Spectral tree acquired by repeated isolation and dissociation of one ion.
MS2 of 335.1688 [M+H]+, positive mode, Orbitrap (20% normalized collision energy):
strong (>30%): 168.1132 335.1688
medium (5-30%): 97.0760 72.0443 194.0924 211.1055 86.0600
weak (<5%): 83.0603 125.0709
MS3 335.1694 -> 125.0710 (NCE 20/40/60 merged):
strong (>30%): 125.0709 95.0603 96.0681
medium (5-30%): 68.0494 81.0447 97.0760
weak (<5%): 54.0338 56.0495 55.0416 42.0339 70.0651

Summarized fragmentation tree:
C14H22F3N4O2+ -(C8H13F3N2O)-> C6H9N2O+
1. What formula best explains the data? C14H21F3N4O2
2. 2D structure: CC(C)C(NC(=O)N1CCOC(c2ccnn2C)C1)C(F)(F)F
